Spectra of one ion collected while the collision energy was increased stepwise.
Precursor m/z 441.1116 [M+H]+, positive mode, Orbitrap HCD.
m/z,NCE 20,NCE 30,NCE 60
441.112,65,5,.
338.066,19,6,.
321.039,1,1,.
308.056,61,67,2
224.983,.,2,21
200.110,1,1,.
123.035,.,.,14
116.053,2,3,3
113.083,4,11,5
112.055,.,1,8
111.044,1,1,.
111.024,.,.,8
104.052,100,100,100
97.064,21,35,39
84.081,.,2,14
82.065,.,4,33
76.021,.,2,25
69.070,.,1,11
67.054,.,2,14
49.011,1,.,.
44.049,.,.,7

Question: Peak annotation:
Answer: 308.056 C12H13F3NO3S+; 113.083 C6H11NO+; 104.052 C4H10NS+; 97.064 C6H9O+; 84.081 C5H10N+; 82.065 C5H8N+; 76.021 C2H6NS+; 69.070 C5H9+
Question: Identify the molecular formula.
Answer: C17H23F3N2O4S2
Question: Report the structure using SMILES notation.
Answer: FC(F)(F)Oc1ccccc1S(=O)(=O)NCC1(N2CCSCC2)CCOCC1
